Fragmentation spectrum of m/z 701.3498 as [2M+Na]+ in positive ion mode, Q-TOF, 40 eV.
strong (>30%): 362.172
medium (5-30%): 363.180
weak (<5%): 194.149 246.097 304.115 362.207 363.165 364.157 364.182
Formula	C17H21N7O
Precursor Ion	C34H42N14NaO2+
Smiles	Cc1nc(C)n(CC2CCCN2Cc2nc(-c3ccccn3)no2)n1
Name	2-[5-({2-[(3,5-dimethyl-1H-1,2,4-triazol-1-yl)methyl]pyrrolidin-1-yl}methyl)-1,2,4-oxadiazol-3-yl]pyridine
